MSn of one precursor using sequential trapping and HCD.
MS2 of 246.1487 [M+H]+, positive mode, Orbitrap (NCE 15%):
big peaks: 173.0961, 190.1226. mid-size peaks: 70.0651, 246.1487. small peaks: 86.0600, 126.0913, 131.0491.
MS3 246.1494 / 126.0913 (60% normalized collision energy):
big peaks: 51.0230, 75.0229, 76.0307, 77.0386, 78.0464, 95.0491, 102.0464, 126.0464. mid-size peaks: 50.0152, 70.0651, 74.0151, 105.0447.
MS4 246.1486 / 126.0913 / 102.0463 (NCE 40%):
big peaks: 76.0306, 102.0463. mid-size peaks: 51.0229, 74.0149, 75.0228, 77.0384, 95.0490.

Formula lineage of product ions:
C15H20NO2+, minus C8H8O gives C7H12NO+
Question: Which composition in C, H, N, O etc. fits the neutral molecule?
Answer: C15H19NO2
Question: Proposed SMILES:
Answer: CCC(=O)NCC1CC1c1cccc2c1CCO2
Question: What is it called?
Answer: Tasimelteon
